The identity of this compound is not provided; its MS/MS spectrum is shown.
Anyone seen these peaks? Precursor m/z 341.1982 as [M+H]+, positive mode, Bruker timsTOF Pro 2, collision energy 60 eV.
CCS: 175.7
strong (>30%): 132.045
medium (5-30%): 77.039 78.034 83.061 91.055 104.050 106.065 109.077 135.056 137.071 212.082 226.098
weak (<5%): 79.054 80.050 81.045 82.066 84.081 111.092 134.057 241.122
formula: C19H24N4O2
groups: amide; lactam; benzene ring; pyrazole
smiles: CCc1cc(C(=O)Nc2cccc(CN3CCCCC3=O)c2)n(C)n1
